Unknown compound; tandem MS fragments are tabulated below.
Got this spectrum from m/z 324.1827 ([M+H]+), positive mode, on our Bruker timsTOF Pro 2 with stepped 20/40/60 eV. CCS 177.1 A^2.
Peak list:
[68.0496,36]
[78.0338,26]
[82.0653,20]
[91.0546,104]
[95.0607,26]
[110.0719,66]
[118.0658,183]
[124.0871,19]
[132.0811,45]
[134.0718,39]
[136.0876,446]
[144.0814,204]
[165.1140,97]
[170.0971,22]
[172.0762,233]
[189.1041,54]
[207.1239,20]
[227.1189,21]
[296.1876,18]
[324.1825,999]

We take [M+H]+, so the intact neutral weighs 324.1827 - 1.0073 = 323.1754 Da.
The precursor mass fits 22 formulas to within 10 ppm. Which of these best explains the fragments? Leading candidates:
C15H22FN5O2 -1.0 ppm, 99%
C18H21N5O +2.5 ppm, 100%
C16H26N3O2P -2.6 ppm, 91%
C17H26ClN3O -3.1 ppm, 76%
C15H25N5OS -7.9 ppm, 98%
Tied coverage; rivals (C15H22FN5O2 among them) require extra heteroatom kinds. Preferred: C18H21N5O, +2.5 ppm, RDBE 11.
Main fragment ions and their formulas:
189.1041 C11H13N2O+, loss of C7H9N3
172.0762 C11H10NO+, loss of C7H12N4
165.1140 C8H13N4+, loss of C10H9NO
144.0814 C10H10N+, loss of C8H12N4O
136.0876 C7H10N3+, loss of C11H12N2O
132.0811 C9H10N+, loss of C9H12N4O
118.0658 C8H8N+, loss of C10H14N4O
110.0719 C5H8N3+, loss of C13H14N2O
91.0546 C7H7+, loss of C11H15N5O
Bond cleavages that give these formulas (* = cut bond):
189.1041 *NCc1cc(-c2ccc(C)cc2)no1
172.0762 *Cc1cc(-c2ccc(C)cc2)no1
165.1140 *CNC1CCc2nc(C)nn2C1
136.0876 *C1CCc2nc(C)nn2C1
Taken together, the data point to n1c(C)nn2c1CCC(NCc1cc(-c3ccc(C)cc3)no1)C2 (C18H21N5O).
